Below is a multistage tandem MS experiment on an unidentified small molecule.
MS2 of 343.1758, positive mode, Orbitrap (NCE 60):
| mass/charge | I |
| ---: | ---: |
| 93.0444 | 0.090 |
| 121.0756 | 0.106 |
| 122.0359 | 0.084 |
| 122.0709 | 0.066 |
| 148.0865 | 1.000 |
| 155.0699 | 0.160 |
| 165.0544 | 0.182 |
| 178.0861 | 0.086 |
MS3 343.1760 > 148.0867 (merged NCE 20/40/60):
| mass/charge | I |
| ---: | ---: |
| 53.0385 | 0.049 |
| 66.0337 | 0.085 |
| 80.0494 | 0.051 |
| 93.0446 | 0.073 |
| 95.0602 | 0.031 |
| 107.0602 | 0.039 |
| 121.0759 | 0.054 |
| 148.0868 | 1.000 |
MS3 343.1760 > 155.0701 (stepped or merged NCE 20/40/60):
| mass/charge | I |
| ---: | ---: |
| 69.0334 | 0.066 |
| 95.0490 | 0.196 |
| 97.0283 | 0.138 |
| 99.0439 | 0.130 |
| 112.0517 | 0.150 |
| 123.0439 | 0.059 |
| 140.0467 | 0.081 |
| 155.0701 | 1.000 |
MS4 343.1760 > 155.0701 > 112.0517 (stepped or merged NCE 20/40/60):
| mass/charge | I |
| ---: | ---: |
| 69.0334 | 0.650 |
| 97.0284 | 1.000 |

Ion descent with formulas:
C18H23N4O3+ -(C10H13NO3)-> C8H10N3+
1. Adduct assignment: [M+H]+
2. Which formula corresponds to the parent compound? C18H22N4O3
3. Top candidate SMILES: COc1cc(OC)cc(C(=O)N(C)C2CN(c3ccc(C)nn3)C2)c1
